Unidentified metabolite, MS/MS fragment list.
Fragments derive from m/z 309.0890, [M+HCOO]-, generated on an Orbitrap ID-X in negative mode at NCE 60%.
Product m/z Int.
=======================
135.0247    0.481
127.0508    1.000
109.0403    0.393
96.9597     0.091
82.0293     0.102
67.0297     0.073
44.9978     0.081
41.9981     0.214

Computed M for [M+HCOO]-: 309.0890 - 44.9982 = 264.0908
Mass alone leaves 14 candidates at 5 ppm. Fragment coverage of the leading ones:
C11H15F3N2S 0.0 ppm, 96%
C10H18Cl2N4 -0.2 ppm, 76%
C13H13FN2O3 -0.8 ppm, 96%
C7H14FN6O2P +3.1 ppm, 96%
C16H12N2O2 +3.5 ppm, 96%
Although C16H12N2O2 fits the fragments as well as C13H13FN2O3 does, the formula is C13H13FN2O3 (-0.8 ppm, RDBE 8).
Proposed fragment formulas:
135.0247 C8H4FO-, loss of C6H10N2O4
127.0508 C5H7N2O2-, loss of C9H7FO3
109.0403 C5H5N2O-, loss of C9H9FO4
82.0293 C4H4NO-, loss of C10H10FNO4
67.0297 C3H3N2-, loss of C11H11FO5
41.9981 CNO-, loss of C13H14FNO4; cyanate
Which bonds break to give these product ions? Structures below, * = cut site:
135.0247 *C(=O)Cc1ccc(F)cc1
127.0508 *NC1CCC(=O)NC1=O
Everything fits O=C1CCC(NC(=O)Cc2ccc(F)cc2)C(=O)N1, a C13H13FN2O3 molecule.
